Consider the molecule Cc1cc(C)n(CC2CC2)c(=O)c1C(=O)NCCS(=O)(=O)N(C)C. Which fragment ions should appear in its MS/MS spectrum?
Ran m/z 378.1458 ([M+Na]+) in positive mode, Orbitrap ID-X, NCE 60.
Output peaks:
Mz: 193.097; rel: 999
Mz: 149.071; rel: 989
Mz: 55.054; rel: 281
Mz: 255.111; rel: 200
Mz: 168.066; rel: 169
Mz: 150.055; rel: 144
Mz: 172.037; rel: 126
Mz: 201.064; rel: 97
Mz: 247.145; rel: 96
Mz: 203.118; rel: 74
